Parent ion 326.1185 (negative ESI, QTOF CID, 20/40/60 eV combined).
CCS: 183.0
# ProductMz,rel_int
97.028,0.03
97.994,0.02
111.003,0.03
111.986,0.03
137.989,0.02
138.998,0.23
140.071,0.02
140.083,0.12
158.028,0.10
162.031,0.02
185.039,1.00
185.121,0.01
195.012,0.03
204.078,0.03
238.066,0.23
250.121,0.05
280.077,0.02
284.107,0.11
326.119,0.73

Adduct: [M-H]-
Formula: C14H21N3O4S
Fragments: 284.107 C12H18N3O3S-, 238.066 C10H12N3O2S-, 185.039 C7H9N2O2S-, 158.028 C6H8NO2S-, 138.998 C5H3N2OS-
Neutral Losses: C2H2O (ketene) to 284.107
Rdbe: 6
Smiles: CCOC(=O)Cc1csc(NC(=O)C(NC(C)=O)C(C)C)n1
Name: ethyl 2-[2-(2-acetamido-3-methylbutanamido)-1,3-thiazol-4-yl]acetate
